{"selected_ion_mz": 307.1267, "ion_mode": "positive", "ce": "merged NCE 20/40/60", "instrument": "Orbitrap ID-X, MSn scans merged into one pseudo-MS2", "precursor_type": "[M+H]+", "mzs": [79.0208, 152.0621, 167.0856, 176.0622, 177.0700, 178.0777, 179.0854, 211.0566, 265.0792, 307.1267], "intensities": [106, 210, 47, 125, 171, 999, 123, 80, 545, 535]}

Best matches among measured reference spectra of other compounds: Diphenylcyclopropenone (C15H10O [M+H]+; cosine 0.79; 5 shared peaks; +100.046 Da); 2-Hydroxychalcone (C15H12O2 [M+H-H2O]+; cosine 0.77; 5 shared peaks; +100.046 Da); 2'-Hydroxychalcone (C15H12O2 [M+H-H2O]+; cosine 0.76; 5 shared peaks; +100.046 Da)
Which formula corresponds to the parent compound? C19H18N2S
Which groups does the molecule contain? thioether; benzene ring
Structure, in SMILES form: C1=C(c2ccc(-c3ccccc3)cc2)N2CCCCN=C2S1
Molecule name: 3-(4-phenylphenyl)-5,6,7,8-tetrahydro-[1,3]thiazolo[3,2-a][1,3]diazepine
